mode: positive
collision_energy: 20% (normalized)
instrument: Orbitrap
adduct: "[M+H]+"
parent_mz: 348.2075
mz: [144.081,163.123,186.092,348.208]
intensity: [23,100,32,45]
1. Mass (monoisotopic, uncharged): 347.1998
2. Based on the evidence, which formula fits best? C22H25N3O
3. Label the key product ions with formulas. 186.092 C12H12NO+; 163.123 C10H15N2+; 144.081 C10H10N+
4. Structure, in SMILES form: c1ccccc1N1CCN(C(=O)CCc2ccc3c(ccn3C)c2)CC1
5. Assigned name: 3-(1-METHYL-1H-INDOL-5-YL)-1-(4-PHENYLPIPERAZIN-1-YL)PROPAN-1-ONE
